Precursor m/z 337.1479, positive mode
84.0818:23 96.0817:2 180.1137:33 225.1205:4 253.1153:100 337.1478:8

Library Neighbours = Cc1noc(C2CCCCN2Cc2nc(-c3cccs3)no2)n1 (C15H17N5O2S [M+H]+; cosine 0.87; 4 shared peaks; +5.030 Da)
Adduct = [M+H]+
Candidate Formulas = C9H18F2N10S (+0.5 ppm), C16H18F2N4O2 (+2.5 ppm), C10H20F4N4O4 (-4.3 ppm), C16H27ClFO2P (-4.5 ppm); 55 CHNOPSFCl formulas within 10 ppm
Formula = C16H18F2N4O2
Smiles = Cc1noc(CN2CCCCC2C(=O)Nc2cc(F)cc(F)c2)n1
Instrument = Bruker timsTOF Pro 2
Collision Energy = 20 eV
Ccs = 181.7
